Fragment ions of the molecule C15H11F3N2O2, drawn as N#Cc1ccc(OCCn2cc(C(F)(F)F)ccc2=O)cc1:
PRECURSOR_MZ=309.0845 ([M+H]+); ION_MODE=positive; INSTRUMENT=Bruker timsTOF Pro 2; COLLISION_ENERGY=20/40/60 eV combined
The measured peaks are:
Peak	Ion m/z	I %
1	91.054	4
2	102.034	6
3	116.050	3
4	126.015	11
5	135.029	4
6	146.021	39
7	146.060	3
8	162.053	7
9	164.032	14
10	172.037	7
11	190.048	100
12	309.085	26
